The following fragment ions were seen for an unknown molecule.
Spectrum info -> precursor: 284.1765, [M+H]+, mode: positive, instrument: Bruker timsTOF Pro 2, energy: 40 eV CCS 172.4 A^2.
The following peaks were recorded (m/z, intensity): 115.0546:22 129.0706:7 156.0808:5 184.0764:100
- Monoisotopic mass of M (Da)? 283.1685
- The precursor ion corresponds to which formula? C17H22N3O+
- Peak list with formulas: 184.0764 C12H10NO+; 156.0808 C11H10N+
- Peak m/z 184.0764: C12H10NO+
- How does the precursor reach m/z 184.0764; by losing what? C5H12N2
- What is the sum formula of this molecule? C17H21N3O
- Calc. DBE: 9
- What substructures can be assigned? amide, primary amine, benzene ring, piperidine
- Name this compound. 1-(1-methyl-5-phenyl-1H-pyrrole-2-carbonyl)piperidin-3-amine
- Structure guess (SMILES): Cn1c(C(=O)N2CCCC(N)C2)ccc1-c1ccccc1
